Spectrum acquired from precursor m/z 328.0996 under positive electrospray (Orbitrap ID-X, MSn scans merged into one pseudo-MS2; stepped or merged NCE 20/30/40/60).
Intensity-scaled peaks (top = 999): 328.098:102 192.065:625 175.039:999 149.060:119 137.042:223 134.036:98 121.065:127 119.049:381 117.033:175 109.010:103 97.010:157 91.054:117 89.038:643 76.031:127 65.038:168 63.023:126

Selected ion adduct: [M+H]+
Elemental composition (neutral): C18H17NO3S
Which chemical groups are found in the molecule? amide; methoxy; benzene ring; furan; thiophene
SMILES: COc1cccc2cc(C(=O)NCC3(c4ccsc4)CC3)oc12
